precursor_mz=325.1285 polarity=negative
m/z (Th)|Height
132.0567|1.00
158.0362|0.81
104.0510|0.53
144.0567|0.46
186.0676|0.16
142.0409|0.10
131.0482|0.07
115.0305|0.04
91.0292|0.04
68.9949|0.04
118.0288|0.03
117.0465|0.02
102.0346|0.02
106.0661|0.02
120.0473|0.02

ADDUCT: [M-H]-
FORMULA: C15H17F3N4O
PRECURSOR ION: C15H16F3N4O-
SMILES: O=C(Nc1ccc2c[nH]nc2c1)C1CCCN(CC(F)(F)F)C1
INSTRUMENT: Bruker timsTOF Pro 2
COLLISION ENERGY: 60 eV
CCS: 176.7
